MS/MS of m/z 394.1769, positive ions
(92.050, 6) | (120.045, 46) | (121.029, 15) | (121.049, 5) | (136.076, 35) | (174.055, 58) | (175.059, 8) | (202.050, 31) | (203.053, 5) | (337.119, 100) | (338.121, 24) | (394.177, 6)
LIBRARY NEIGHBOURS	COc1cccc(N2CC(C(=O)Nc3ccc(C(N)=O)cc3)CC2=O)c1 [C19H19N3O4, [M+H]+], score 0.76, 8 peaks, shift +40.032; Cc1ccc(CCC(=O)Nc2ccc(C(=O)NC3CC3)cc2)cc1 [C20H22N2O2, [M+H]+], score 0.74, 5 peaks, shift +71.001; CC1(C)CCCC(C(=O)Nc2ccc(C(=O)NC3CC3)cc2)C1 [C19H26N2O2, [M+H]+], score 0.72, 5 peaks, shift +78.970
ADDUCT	[M+H]+
NEUTRAL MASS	393.1689
CANDIDATE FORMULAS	C15H20F5N7 (-1.0 ppm), C22H23N3O4 (+2.0 ppm), C19H33ClFNS2 (-7.8 ppm); 100 CHNOPSFCl formulas within 10 ppm
FORMULA	C22H23N3O4
FRAGMENTS	337.119 C19H17N2O4+, 202.050 C11H8NO3+, 174.055 C10H8NO2+, 136.076 C8H10NO+, 120.045 C7H6NO+
RDBE	13
SMILES	COc1cccc(N2CC(C(=O)Nc3ccc(C(=O)NC4CC4)cc3)CC2=O)c1
INSTRUMENT	Bruker timsTOF Pro 2
COLLISION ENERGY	stepped 20/40/60 eV
CCS	199.9
